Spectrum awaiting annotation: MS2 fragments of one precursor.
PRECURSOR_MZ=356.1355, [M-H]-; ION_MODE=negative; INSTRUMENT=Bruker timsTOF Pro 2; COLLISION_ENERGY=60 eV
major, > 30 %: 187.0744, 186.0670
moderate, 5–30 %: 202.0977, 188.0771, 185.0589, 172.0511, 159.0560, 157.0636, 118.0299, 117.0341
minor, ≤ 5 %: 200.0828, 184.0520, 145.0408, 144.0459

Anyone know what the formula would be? C17H19N5O4. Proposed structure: COc1cccc(-c2cc(NC(=O)COCc3nc(C)no3)n(C)n2)c1.
